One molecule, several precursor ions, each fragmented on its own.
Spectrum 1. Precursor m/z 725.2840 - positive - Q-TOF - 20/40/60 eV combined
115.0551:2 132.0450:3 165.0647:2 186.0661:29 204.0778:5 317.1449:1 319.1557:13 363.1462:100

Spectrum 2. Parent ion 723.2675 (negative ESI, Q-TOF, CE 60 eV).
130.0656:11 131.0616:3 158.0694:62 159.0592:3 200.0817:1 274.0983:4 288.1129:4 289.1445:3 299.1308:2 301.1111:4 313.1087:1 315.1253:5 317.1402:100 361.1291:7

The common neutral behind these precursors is 362.1384 from 725.2840 as [2M+H]+, 362.1374 from 723.2675 as [2M-H]-.
What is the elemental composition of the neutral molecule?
C20H18N4O3
Write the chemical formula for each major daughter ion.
from the [2M+H]+ precursor, 363.1462 C20H19N4O3+, 319.1557 C19H19N4O+, 186.0661 C10H8N3O+, 132.0450 C8H6NO+
Compound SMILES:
Cc1cc(-n2cncn2)ccc1C(=O)N1Cc2ccccc2CC1C(=O)O
